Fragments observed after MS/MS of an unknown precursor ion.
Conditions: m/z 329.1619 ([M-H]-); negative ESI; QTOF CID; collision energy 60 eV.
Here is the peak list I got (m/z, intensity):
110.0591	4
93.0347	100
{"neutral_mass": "330.1692", "precursor_ion": "C17H21N4O3-", "fragments": "93.0347 C6H5O-", "formula": "C17H22N4O3", "rdbe": "9", "groups": "amide, benzene ring", "smiles": "O=C(CCC1CCCO1)NCc1nc(COc2ccccc2)n[nH]1"}
